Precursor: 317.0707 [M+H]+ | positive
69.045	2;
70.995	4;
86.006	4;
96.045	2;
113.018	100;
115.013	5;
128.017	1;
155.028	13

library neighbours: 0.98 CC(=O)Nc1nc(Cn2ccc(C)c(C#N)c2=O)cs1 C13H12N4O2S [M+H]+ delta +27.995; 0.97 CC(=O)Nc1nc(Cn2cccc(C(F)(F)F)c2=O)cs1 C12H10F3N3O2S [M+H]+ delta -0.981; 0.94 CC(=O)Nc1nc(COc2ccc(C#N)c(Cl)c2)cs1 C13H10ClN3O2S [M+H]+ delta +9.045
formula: C14H12N4O3S
fragments: 155.028 C6H7N2OS+; 113.018 C4H5N2S+; 86.006 C3H4NS+
rdbe: 11
smiles: CC(=O)Nc1nc(Cn2c(-c3ccccc3)noc2=O)cs1
instrument: Bruker timsTOF Pro 2
collision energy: 40 eV
ccs: 172.1
